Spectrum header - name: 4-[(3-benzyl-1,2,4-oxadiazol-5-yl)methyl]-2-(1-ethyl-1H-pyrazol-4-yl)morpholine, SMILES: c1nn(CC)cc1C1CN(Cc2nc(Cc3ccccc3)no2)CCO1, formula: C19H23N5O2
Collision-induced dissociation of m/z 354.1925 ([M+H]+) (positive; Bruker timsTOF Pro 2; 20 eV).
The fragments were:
Intense (above 30% of base peak):
194.130,354.193
Moderate (5-30%):
109.077,181.122,182.129,192.114,209.141,216.114,220.109,237.136
Ion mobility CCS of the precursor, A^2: 179.2
